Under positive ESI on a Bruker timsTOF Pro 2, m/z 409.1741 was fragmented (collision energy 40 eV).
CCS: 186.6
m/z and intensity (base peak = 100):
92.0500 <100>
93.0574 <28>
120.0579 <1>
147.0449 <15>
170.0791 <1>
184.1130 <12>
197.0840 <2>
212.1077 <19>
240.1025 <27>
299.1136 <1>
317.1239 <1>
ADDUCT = [M+H]+
FORMULA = C21H23F3N2O3
GROUPS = amide, alcohol, benzene ring, pyridine, pyrrolidine, trifluoromethyl
SMILES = Cc1cc(C(=O)N2CCCC2C(O)C(F)(F)F)cc(C)c1OCc1cccnc1
